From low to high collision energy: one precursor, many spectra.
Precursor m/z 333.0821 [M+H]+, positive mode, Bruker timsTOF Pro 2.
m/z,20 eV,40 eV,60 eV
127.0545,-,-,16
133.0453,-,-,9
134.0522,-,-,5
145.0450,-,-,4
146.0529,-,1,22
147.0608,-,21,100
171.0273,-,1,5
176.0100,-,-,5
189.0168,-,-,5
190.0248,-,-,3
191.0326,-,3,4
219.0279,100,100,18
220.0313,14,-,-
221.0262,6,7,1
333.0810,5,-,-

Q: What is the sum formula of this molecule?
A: C15H13FN4O2S
Q: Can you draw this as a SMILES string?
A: Cc1sc(C(=O)NCc2n[nH]c(=O)[nH]2)cc1-c1ccc(F)cc1
